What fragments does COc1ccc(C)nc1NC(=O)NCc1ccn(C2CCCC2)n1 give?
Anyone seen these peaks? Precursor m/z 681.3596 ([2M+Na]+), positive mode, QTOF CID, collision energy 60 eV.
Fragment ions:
intermediate, 5-30% | 188.116	214.096	352.175
dominant, above 30% of base peak | 161.069
